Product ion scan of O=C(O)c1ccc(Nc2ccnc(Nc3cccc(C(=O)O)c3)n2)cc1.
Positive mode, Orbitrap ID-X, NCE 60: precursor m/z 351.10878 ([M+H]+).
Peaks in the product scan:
strong (>30%): 162.05502 172.03946 189.06595 305.10400
medium (5-30%): 65.03841 118.06507 120.04433 128.04938 143.06026 149.03459 158.07121 196.05081 259.09778 261.11319 277.10837 333.09860
